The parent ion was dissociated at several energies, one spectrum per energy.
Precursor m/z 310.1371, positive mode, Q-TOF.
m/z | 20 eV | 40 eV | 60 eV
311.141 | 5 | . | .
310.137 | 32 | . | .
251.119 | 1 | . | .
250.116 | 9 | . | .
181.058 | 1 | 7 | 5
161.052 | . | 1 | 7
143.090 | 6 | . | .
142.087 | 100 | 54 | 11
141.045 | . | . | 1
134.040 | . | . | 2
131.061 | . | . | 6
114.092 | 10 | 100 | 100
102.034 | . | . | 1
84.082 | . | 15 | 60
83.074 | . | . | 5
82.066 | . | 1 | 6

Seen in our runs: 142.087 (C7H12NO2+) tops the low-energy scan, 114.092 (C6H12NO+) tops the high-energy scan.
Q: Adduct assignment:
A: [M+H]+
Q: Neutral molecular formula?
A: C15H17F2N3O2
Q: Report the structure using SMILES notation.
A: COC(=O)C1CCCN1Cc1nc2ccccc2n1C(F)F
